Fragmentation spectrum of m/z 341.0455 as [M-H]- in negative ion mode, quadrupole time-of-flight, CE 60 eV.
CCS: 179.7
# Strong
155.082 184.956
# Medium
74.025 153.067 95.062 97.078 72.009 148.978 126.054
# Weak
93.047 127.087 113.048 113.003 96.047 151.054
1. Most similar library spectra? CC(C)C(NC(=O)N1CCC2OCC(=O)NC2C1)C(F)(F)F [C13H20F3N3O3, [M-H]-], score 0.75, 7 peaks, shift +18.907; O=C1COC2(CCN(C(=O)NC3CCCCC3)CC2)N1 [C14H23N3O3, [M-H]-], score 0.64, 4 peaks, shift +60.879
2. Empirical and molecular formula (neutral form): C15H16Cl2N2O3
3. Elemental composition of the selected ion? C15H15Cl2N2O3-
4. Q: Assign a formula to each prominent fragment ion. 184.956 C8H3Cl2O-, 155.082 C7H11N2O2-, 153.067 C7H9N2O2-, 148.978 C8H2ClO-, 97.078 C5H9N2-, 95.062 C5H7N2-, 74.025 C2H4NO2-, 72.009 C2H2NO2-
5. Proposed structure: O=C1COC2CCN(C(=O)Cc3ccc(Cl)c(Cl)c3)CC2N1
